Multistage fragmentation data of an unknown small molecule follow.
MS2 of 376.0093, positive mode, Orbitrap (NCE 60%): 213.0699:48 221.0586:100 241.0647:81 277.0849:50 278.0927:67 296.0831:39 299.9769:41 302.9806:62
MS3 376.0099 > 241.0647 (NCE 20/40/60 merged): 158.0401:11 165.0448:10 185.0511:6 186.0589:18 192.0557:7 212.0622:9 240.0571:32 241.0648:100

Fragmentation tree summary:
C16H12BrFN3O2+ -(C3H4BrO)-> C13H8FN3O+
Q: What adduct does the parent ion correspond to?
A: [M+H]+
Q: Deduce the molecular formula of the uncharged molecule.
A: C16H11BrFN3O2
Q: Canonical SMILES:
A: Fc1c(Br)cccc1Nc1ncnc2cc3c(cc12)OCCO3
